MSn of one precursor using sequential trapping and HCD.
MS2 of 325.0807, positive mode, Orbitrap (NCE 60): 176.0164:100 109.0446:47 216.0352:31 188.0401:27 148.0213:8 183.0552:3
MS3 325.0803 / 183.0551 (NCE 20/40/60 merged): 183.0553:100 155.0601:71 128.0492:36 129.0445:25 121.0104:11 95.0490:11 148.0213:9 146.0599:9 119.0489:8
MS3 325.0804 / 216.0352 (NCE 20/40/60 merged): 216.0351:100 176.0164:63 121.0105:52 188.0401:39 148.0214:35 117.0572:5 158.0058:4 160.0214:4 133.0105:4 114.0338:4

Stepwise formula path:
C18H14FN2OS+, minus C7H6F gives C11H8N2OS+
What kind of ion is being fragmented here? [M+H]+. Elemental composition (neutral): C18H13FN2OS. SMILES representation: N#CCSc1nccc2c(OCc3ccc(F)cc3)cccc12.
